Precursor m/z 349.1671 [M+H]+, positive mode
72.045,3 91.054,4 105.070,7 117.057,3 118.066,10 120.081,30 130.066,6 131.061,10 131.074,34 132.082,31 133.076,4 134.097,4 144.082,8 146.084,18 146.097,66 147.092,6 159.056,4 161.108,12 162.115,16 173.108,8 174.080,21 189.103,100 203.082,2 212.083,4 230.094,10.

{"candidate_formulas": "C17H29FO2S2 (+1.5 ppm), C20H20N4O2 (+3.4 ppm), C17H24ClF3N2 (+5.2 ppm); 58 CHNOPSFCl formulas within 10 ppm", "formula": "C20H20N4O2", "smiles": "CN1CCN(C(=O)C(=O)Nc2ccc(CC#N)cc2)Cc2ccccc21", "instrument": "Bruker timsTOF Pro 2", "collision_energy": "40 eV", "ccs": "192.3"}
